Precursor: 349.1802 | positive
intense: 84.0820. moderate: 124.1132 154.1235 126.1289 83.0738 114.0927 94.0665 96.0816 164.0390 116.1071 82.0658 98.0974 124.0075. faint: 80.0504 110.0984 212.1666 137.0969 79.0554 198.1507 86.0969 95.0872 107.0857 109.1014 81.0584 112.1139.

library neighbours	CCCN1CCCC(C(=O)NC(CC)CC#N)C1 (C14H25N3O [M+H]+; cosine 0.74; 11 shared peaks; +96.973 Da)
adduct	[M+H]+
candidate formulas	C15H28N2O5S (+3.0 ppm), C21H21FN4 (-6.0 ppm), C16H29FN2OS2 (+6.9 ppm); 50 CHNOPSFCl formulas within 10 ppm
formula	C15H28N2O5S
diagnostic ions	84.0820 = tetrahydropyridinium (piperidine type)
groups	carboxylic acid, sulfonamide, piperidine, morpholine
smiles	CC1(C)CN(S(=O)(=O)N2CCCC(C(C)(C)C(=O)O)C2)CCO1
name	2-{1-[(2,2-dimethylmorpholin-4-yl)sulfonyl]piperidin-3-yl}-2-methylpropanoic acid
instrument	Bruker timsTOF Pro 2
collision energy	60 eV
ccs	176.4
